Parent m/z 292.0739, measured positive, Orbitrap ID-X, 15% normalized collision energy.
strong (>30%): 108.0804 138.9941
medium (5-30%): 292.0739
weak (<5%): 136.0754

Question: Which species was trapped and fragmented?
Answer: [M+H]+
Question: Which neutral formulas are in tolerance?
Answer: C8H13F4N3O2S (+0.6 ppm), C15H14ClNO3 (+1.4 ppm), C12H15ClFNO4 (-2.5 ppm), C13H10FN3O4 (+3.7 ppm); 24 CHNOPSFCl formulas within 5 ppm
Question: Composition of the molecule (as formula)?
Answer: C15H14ClNO3
Question: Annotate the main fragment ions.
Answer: 138.9941 C7H4ClO+, 136.0754 C8H10NO+, 108.0804 C7H10N+
Question: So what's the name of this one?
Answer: zomepirac
Question: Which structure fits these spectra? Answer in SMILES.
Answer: c1cc(C(=O)c2c(C)cc(CC(=O)O)n2C)ccc1Cl
